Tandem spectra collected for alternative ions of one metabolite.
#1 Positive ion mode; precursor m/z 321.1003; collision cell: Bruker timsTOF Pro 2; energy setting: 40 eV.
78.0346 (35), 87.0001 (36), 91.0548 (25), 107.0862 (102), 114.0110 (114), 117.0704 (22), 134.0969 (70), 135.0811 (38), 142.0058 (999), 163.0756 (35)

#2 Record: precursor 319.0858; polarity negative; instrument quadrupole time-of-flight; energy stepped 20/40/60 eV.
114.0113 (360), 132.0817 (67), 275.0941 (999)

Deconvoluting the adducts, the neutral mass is 320.0930 from 321.1003 as [M+H]+; 320.0931 from 319.0858 as [M-H]-.
Molecular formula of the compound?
C16H17ClN2O3
What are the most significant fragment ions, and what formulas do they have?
from the [M-H]- precursor, 275.0941 C15H16ClN2O-; 132.0817 C9H10N-; 114.0113 C5H5ClN-
Molecular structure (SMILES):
Cc1cc(C)cc(C(NC(=O)c2cc(Cl)cn2C)C(=O)O)c1
Chemical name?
2-[(4-chloro-1-methyl-1H-pyrrol-2-yl)formamido]-2-(3,5-dimethylphenyl)acetic acid
